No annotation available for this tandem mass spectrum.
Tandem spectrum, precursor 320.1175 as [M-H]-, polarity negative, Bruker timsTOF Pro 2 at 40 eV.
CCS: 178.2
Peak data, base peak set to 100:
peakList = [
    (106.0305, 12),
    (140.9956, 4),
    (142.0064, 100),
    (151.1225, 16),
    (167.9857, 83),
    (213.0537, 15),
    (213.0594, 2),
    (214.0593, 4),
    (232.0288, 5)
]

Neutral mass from [M-H]-: 320.1175 + 1.0073 = 321.1248 Da.
Tolerance 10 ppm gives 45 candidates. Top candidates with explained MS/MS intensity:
C9H20ClN9S -1.0 ppm, 99%
C16H20ClN3O2 +1.2 ppm, 99%
C14H19N5O2S -3.6 ppm, 100%
In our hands C16H20ClN3O2 and C14H19N5O2S covered the product ions equally; we went with C16H20ClN3O2 (+1.2 ppm, RDBE 8).
Product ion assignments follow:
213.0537 C11H7N3O2-, loss of C5H12Cl
167.9857 C7H3ClNO2-, loss of C9H16N2
151.1225 C9H15N2-, loss of C7H4ClNO2
142.0064 C6H5ClNO-, loss of C10H14N2O
106.0305 C6H4NO-, loss of C10H15ClN2O
Each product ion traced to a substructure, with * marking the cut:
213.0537 *c1cccc(O)c1NC(=O)c1cnn(*)c1C
167.9857 *C(=O)Nc1c(O)cccc1Cl
151.1225 *c1cnn(C(CC)CC)c1C
142.0064 *Nc1c(O)cccc1Cl
Identity: N-(2-chloro-6-hydroxyphenyl)-5-methyl-1-(pentan-3-yl)-1H-pyrazole-4-carboxamide, C16H20ClN3O2, structure CCC(CC)n1ncc(C(=O)Nc2c(O)cccc2Cl)c1C.
